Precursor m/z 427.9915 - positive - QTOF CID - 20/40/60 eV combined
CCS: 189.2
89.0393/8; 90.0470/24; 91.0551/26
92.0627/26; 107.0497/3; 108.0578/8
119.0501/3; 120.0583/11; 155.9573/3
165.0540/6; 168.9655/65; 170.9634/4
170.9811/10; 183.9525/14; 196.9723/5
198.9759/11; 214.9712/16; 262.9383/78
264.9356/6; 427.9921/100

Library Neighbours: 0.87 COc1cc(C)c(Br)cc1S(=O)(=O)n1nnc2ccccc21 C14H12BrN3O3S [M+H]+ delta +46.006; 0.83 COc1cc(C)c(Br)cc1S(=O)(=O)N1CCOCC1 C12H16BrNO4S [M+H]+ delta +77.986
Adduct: [M+H]+
Neutral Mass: 426.9838
Formula: C15H14BrN3O5S
Smiles: Brc1cc(S(=O)(=O)Nc2nnc(-c3ccoc3C)o2)c(OC)cc1C
